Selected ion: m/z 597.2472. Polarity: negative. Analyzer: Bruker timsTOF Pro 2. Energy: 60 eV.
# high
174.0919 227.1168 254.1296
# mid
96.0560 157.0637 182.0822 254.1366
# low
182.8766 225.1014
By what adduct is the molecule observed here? [2M-H]-. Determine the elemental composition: C16H17N3O3. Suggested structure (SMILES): O=C(O)Cn1cc(NC(=O)CC2CCc3ccccc32)cn1.
